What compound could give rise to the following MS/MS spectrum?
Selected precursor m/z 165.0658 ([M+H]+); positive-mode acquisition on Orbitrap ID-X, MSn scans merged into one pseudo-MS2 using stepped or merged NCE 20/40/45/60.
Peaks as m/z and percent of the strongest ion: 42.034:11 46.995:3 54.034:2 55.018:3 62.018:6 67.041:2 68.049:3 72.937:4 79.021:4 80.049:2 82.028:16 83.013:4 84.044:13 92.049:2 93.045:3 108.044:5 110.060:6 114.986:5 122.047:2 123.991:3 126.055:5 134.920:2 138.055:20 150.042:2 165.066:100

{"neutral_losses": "CHN (hydrogen cyanide) to 138.055", "formula": "C8H8N2O2", "smiles": "COc1ccn(C)c(=O)c1C#N", "name": "Ricinine", "main_genus": "Ricinus"}
